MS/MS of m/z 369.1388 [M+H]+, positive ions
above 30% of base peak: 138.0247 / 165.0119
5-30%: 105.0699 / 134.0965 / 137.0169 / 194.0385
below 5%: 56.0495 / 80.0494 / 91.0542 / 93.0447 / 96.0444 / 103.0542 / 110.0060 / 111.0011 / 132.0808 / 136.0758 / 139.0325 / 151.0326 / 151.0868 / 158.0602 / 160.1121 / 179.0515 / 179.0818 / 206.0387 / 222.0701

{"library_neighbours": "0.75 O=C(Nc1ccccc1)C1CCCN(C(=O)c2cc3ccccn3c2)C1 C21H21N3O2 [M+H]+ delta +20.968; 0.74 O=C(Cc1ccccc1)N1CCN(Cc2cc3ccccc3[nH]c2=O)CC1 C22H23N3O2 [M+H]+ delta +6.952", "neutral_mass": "368.1307", "formula": "C19H20N4O2S", "smiles": "c1(CC(=O)N2CCCNC(=O)C2Cc2ccccc2)csc2nccn12", "instrument": "Orbitrap ID-X", "collision_energy": "NCE 60"}
